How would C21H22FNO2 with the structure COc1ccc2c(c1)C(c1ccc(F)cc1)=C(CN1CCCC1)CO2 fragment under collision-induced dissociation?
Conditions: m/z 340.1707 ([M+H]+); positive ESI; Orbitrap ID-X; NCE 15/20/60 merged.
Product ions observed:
109.045 4 C7H6F+
121.065 5 C8H9O+
123.044 5 C7H7O2+
133.045 24 C9H6F+
145.065 3 C10H9O+
183.061 4 C13H8F+
208.069 5 C15H9F+
209.077 10 C15H10F+
226.080 8 C15H11FO+
236.064 4 C16H9FO+
241.103 5 C16H14FO+
269.098 100 C17H14FO2+
